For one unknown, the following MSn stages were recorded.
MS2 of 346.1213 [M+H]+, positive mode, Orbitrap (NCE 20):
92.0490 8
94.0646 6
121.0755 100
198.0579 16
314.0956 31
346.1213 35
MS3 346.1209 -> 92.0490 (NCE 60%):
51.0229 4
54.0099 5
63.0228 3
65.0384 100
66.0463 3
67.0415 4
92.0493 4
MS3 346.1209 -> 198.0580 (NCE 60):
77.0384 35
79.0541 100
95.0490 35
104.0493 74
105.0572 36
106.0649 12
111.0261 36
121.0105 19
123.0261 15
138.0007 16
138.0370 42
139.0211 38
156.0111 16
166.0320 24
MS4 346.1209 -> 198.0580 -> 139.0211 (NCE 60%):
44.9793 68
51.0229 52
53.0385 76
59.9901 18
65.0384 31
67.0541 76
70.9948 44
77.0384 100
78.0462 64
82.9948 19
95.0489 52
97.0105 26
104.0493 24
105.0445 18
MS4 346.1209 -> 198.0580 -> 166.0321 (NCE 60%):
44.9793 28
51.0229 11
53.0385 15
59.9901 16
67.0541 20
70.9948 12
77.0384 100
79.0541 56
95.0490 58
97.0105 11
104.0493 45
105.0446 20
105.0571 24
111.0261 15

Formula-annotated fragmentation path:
C17H20N3O3S+ -(C11H14N2O3S)-> C6H6N+
C17H20N3O3S+ -(C8H8N2O)-> C9H12NO2S+ -(C2H5NO)-> C7H7OS+
C17H20N3O3S+ -(C8H8N2O)-> C9H12NO2S+ -(CH4O)-> C8H8NOS+
{"formula": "C17H19N3O3S", "smiles": "COC(=O)c1c(NC(=O)CNCc2cccnc2)sc2c1CCC2"}
